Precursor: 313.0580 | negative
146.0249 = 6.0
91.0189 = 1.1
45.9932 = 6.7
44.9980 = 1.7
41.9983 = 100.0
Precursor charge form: [M-H]-. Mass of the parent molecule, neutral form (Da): 314.0651. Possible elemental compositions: C14H10N4O5 (+0.5 ppm), C9H11ClN8O3 (+3.2 ppm), C10H17F2N2O3PS (-4.1 ppm); 37 CHNOPSFCl formulas within 5 ppm. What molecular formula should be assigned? C14H10N4O5. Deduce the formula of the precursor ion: C14H9N4O5-. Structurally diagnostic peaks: 41.9983 = cyanate. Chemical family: Azolidines / Imidazolidines. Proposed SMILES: O=C1CN(N=Cc2ccc(-c3ccc([N+](=O)[O-])cc3)o2)C(=O)N1. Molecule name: dantrolene. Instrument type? Orbitrap ID-X. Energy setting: NCE 60.
